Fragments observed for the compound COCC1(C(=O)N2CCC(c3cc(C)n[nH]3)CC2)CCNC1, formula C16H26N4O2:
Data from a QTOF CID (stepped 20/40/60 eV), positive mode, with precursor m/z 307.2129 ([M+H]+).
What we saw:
    80.050 [4] <C5H6N+>
    82.066 [8] <C5H8N+>
    83.049 [12] <C5H7O+>
    95.061 [4] <C5H7N2+>
    109.076 [6] <C6H9N2+>
    110.060 [53] <C6H8NO+>
    112.075 [3] <C6H10NO+>
    113.060 [6] <C6H9O2+>
    119.061 [3] <C7H7N2+>
    123.092 [2] <C7H11N2+>
    135.092 [22] <C8H11N2+>
    142.087 [5] <C7H12NO2+>
    149.108 [7] <C9H13N2+>
    164.119 [17] <C9H14N3+>
    166.134 [58] <C9H16N3+>
    178.134 [55] <C10H16N3+>
    246.161 [6] <C14H20N3O+>
    275.187 [23] <C15H23N4O+>
    307.213 [100] <C16H27N4O2+>
CCS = 178.8
